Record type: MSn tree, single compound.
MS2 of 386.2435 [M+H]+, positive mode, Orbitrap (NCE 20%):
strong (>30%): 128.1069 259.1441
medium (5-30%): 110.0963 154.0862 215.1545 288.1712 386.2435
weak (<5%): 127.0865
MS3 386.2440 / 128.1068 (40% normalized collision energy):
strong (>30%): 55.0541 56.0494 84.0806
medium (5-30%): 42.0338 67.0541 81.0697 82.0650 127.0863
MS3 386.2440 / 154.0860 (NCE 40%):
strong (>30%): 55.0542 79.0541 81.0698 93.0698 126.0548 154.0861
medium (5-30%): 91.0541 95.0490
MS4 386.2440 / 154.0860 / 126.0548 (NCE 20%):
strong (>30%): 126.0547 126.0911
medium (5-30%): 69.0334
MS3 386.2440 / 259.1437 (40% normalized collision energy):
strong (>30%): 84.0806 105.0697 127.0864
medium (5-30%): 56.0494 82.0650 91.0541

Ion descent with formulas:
C22H32N3O3+, minus C15H18N2O2 gives C7H14NO+
C22H32N3O3+, minus C14H20N2O gives C8H12NO2+, minus C2H4 gives C6H8NO2+
C22H32N3O3+, minus C7H13NO gives C15H19N2O2+
1. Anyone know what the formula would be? C22H31N3O3
2. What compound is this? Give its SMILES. c1cccc(CCC(=O)N2CCC(NC(=O)N3CCC4(CCO4)CC3)CC2)c1
